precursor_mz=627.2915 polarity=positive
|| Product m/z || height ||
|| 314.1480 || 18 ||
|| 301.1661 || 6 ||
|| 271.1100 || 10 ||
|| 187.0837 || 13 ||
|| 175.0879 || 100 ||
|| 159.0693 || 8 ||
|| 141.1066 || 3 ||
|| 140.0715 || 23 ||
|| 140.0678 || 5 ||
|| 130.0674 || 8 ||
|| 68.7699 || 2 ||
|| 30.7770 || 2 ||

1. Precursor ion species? [2M+H]+
2. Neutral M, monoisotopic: 313.1426
3. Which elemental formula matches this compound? C17H19N3O3
4. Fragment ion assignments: 314.1480 C17H20N3O3+; 175.0879 C10H11N2O+; 140.0715 C7H10NO2+
5. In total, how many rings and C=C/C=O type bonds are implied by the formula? 10
6. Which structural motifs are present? amide, secondary amine, benzene ring, pyridine, pyrrolidine
7. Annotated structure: c1cccc2[nH]c(=O)cc(CNC(=O)C34CNCC3COC4)c12
8. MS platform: Bruker timsTOF Pro 2
9. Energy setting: 60 eV
10. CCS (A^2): 245.2
